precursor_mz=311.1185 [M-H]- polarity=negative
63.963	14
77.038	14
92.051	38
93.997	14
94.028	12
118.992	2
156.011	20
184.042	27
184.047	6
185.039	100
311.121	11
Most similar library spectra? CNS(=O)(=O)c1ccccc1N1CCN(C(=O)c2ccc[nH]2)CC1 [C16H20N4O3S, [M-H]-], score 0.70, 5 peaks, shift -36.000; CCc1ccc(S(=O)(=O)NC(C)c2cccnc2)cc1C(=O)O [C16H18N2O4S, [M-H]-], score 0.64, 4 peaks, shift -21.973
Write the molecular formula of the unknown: C13H20N4O3S
Can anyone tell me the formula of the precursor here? C13H19N4O3S-
Fragmentation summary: 185.039 C7H9N2O2S-; 93.997 CH4NO2S-; 92.051 C6H6N-; 77.038 C6H5-; 63.963 O2S-
Propose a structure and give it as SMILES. CNS(=O)(=O)c1ccccc1N1CCN(CC(N)=O)CC1
What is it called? 2-{4-[2-(methylsulfamoyl)phenyl]piperazin-1-yl}acetamide
Which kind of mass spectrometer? Bruker timsTOF Pro 2
Energy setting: 40 eV
CCS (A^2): 167.0
